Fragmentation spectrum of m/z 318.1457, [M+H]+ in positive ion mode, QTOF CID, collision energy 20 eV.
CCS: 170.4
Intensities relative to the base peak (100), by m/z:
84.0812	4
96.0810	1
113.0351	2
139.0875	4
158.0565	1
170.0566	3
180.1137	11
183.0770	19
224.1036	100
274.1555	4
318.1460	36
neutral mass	317.1376
precursor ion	C16H20N3O4+
fragments	224.1036 C10H14N3O3+, 183.0770 C8H11N2O3+, 180.1137 C9H14N3O+
formula	C16H19N3O4
rdbe	9
groups	amide; benzene ring; pyrrolidine
smiles	Cc1nn(CC(=O)N2CCCC2COc2ccccc2)c(=O)o1
